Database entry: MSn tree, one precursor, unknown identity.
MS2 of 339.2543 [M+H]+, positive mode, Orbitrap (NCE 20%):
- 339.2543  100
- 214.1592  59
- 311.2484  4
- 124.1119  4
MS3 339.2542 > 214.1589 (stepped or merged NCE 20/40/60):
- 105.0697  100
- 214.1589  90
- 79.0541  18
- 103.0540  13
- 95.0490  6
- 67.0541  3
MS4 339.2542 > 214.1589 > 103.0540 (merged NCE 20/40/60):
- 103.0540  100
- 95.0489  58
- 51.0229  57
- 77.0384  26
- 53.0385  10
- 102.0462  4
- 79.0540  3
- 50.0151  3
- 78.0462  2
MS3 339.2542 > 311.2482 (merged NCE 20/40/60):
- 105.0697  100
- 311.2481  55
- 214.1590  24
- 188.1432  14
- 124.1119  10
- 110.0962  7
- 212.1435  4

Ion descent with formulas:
C21H31N4+ -(C6H11N3)-> C15H20N+ -(C7H13N)-> C8H7+
C21H31N4+ -(N2)-> C21H31N2+
formula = C21H30N4
smiles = CC(C)(C)c1cn(C2CC3CCC(C2)N3CCc2ccccc2)nn1
